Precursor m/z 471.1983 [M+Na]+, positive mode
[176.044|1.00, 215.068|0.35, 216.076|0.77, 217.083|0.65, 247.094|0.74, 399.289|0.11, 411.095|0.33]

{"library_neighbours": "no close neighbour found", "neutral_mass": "448.2097", "candidate_formulas": "C24H32O8 (-1.4 ppm), C17H29F5N4O4 (-4.1 ppm), C16H24F4N10O (+4.5 ppm); 84 CHNOPSFCl formulas within 5 ppm", "formula": "C24H32O8", "fragments": "247.094 C12H16NaO4+; 216.076 C11H13NaO3+; 176.044 C8H9NaO3+", "rdbe": "9", "class": "Organooxygen compounds", "np_class": "Shikimates and Phenylpropanoids > Lignans > Neolignans", "groups": "ketone; methoxy", "smiles": "C=CCC1=CC2(OC)C(=O)C(OC)(OC)C1C1C(OC)(OC)C(=O)C(OC)=CC12CC=C", "name": "Asatone", "main_genus": "Asarum", "instrument": "Orbitrap ID-X", "collision_energy": "NCE 30"}
